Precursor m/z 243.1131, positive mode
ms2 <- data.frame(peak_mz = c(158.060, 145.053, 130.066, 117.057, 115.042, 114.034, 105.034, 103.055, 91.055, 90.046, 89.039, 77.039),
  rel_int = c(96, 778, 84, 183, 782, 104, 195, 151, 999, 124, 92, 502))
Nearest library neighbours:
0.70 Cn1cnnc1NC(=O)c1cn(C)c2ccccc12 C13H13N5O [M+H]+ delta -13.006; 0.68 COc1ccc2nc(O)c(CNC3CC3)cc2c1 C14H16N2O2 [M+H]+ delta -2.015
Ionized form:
[M+H-H2O]+
Mass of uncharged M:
260.1161
Proposed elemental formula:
C14H16N2O3
How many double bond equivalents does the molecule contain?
8
State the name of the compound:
N-(5-ethyl-2-hydroxyphenyl)-2-(5-methyl-1,2-oxazol-3-yl)acetamide
Translate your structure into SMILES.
CCc1ccc(O)c(NC(=O)Cc2cc(C)on2)c1
MS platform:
Bruker timsTOF Pro 2
Energy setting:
60 eV
CCS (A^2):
153.4
